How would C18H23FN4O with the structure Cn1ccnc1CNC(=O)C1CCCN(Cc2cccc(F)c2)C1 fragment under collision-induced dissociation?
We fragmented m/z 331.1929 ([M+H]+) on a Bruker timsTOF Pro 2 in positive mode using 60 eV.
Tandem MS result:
* [83.0293,8]
* [95.0605,23] "C5H7N2+"
* [109.0452,100] "C7H6F+"
